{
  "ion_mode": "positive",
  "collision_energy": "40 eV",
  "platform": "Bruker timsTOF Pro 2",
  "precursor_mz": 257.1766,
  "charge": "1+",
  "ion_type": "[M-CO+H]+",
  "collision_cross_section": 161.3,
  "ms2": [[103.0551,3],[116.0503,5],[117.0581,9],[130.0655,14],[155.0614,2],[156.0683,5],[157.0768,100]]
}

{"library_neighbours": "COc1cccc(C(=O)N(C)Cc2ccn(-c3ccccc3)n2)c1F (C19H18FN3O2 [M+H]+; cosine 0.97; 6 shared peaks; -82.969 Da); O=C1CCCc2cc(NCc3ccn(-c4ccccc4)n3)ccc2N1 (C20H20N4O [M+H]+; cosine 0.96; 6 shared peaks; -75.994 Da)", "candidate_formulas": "C16H20N4O (+1.9 ppm), C12H25FO6 (+2.5 ppm), C13H26F2O2S (+7.3 ppm); 16 CHNOPSFCl formulas within 10 ppm", "formula": "C16H20N4O", "fragments": "157.0768 C10H9N2+; 156.0683 C10H8N2+", "groups": "lactam, tertiary amine, benzene ring, pyrazole", "smiles": "CC1C(=O)NCCCN1Cc1ccn(-c2ccccc2)n1"}
